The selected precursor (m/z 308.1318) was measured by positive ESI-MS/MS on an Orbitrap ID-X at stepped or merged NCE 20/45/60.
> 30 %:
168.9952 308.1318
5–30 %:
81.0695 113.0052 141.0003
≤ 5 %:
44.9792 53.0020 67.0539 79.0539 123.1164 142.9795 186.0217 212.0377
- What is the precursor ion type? [M+H]+
- Formula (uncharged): C16H21NO3S
- Structure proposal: CC1CC2CCCCC2N1C(=O)c1scc2c1OCCO2
